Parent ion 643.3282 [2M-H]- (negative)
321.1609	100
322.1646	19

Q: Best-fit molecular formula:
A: C20H22N2O2
Q: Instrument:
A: Bruker timsTOF Pro 2
Q: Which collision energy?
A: 40 eV
Q: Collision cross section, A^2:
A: 248.8
